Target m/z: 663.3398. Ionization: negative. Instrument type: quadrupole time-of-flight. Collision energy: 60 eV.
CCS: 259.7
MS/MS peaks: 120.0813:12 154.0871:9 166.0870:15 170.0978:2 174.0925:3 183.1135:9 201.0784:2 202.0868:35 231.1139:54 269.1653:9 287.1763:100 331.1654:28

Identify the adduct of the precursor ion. [2M-H]-. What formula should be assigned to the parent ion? C36H47N4O8-. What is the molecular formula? C18H24N2O4. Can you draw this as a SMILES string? Cc1cc(C)c(C(=O)O)cc1NC(=O)C1CC(=O)N(CC(C)C)C1.
